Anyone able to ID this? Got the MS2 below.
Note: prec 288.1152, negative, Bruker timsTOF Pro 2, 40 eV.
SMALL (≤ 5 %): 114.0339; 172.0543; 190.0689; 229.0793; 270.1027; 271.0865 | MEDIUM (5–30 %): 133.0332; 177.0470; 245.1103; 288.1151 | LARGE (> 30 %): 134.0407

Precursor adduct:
[M-H]-
Uncharged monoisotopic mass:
289.1227
Elemental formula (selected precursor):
C15H15FN3O2-
Label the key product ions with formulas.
271.0865 C15H12FN2O2-; 270.1027 C15H13FN3O-; 245.1103 C14H14FN2O-; 177.0470 C9H6FN2O-; 134.0407 C8H5FN-; 133.0332 C8H4FN-
Fragment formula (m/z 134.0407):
C8H5FN-
What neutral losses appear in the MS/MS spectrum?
H3N (ammonia) to 271.0865; H2O (water) to 270.1027; CHNO (isocyanic acid) to 245.1103
Proposed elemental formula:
C15H16FN3O2
Anyone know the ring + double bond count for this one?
9
Functional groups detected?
amide, benzene ring, indole, piperidine, aryl fluoride
Substance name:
1-(4-fluoro-1H-indole-2-carbonyl)piperidine-4-carboxamide
Give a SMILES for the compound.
NC(=O)C1CCN(C(=O)c2cc3c(F)cccc3[nH]2)CC1
